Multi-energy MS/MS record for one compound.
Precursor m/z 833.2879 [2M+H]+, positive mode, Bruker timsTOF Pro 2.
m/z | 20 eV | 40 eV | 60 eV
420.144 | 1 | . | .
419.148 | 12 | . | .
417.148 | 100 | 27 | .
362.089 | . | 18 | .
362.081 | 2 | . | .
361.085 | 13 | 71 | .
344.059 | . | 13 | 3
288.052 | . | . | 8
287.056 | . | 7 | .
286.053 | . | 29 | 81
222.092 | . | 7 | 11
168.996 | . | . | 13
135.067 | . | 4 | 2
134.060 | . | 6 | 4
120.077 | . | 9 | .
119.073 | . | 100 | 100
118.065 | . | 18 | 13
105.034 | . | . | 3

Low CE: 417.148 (C21H25N2O5S+) most intense. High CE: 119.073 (C8H9N+) most intense.
Fragments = 417.148 C21H25N2O5S+, 344.059 C17H14NO5S+, 286.053 C15H12NO3S+, 168.996 C7H5O3S+, 119.073 C8H9N+, 118.065 C8H8N+
Formula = C21H24N2O5S
Smiles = CC(C)(C)NC(=O)COC(=O)c1cccc(S(=O)(=O)N2CCc3ccccc32)c1
